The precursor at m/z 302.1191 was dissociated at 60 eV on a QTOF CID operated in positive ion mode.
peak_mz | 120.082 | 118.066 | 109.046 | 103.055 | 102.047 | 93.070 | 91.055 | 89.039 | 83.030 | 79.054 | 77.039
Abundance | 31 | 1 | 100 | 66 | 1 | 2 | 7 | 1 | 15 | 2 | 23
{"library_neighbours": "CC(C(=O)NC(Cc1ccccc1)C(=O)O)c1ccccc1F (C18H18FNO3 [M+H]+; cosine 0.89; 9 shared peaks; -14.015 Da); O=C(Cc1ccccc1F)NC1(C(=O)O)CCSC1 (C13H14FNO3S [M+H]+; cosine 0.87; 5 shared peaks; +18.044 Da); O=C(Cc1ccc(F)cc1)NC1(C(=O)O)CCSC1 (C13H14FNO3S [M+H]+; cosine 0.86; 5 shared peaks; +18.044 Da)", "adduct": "[M+H]+", "formula": "C17H16FNO3", "diagnostic_ions": "109.046 = fluorobenzyl, 77.039 = phenyl", "smiles": "O=C(Cc1ccccc1F)NCC(C(=O)O)c1ccccc1", "name": "3-[2-(2-fluorophenyl)acetamido]-2-phenylpropanoic acid"}
